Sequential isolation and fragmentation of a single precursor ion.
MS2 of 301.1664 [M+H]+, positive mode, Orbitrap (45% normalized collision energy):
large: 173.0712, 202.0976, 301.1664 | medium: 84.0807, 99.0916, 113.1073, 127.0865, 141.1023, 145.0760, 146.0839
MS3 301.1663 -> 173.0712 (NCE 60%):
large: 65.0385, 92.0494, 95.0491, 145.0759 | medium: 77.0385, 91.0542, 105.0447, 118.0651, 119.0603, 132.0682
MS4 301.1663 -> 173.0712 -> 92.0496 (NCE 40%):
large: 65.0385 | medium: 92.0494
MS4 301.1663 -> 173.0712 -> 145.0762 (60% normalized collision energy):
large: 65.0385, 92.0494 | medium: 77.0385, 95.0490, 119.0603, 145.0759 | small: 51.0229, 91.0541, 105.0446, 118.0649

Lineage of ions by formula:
C16H21N4O2+ -(C6H12N2O)-> C10H9N2O+ -(C4H3NO)-> C6H6N+
C16H21N4O2+ -(C6H12N2O)-> C10H9N2O+ -(CO)-> C9H9N2+
{"formula": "C16H20N4O2", "smiles": "Cc1nc2ccccc2n1CC(=O)N1CC(=O)NCC1(C)C"}
